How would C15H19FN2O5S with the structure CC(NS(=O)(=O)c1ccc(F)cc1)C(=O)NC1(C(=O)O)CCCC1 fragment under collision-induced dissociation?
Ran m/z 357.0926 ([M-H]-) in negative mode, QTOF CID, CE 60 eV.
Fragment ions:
95.029   1.00 [C6H4F-]; 174.003   0.73 [C6H5FNO2S-]; 128.071   0.42 [C6H10NO2-]; 110.040   0.36; 158.992   0.29 [C6H4FO2S-]; 78.972   0.05 [HNO2S-]; 79.981   0.04 [H2NO2S-]; 111.025   0.03; 77.965   0.03 [NO2S-]; 200.018   0.02 [C8H7FNO2S-]
Collision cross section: 188.3
